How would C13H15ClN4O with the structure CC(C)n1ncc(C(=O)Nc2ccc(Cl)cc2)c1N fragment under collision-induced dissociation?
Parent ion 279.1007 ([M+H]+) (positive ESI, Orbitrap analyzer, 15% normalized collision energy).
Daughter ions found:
110.0349 49 C4H4N3O+
152.0818 9 C7H10N3O+
237.0539 18 C10H10ClN4O+
279.1009 100 C13H16ClN4O+
